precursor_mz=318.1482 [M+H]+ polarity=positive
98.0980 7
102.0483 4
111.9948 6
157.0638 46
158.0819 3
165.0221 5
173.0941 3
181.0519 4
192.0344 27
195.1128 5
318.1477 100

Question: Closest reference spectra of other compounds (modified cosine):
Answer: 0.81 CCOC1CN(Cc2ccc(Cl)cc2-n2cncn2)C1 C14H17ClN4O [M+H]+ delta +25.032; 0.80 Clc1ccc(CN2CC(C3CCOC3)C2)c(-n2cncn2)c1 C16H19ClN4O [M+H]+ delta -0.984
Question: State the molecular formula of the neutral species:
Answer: C16H20ClN5
Question: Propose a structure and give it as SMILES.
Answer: N1(C)CC2CN(Cc3ccc(Cl)cc3-n3cncn3)CC2C1
Question: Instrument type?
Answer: Bruker timsTOF Pro 2
Question: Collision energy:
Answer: 20/40/60 eV combined
Question: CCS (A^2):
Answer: 195.9
